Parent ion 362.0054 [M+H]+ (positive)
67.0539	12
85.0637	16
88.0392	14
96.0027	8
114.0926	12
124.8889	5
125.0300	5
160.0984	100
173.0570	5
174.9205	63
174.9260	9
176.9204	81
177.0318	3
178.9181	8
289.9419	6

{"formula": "C13H16BrNO4S", "fragments": "174.9205 C5H4BrS+; 160.0984 C7H14NO3+; 114.0926 C6H12NO+; 96.0027 C5H4S+; 88.0392 C3H6NO2+; 85.0637 C5H9O+; 67.0539 C5H7+", "smiles": "OC(=O)CN(C(=O)Cc1ccc(Br)s1)C1CCOCC1", "instrument": "Bruker timsTOF Pro 2", "collision_energy": "20/40/60 eV combined", "ccs": "174.2"}
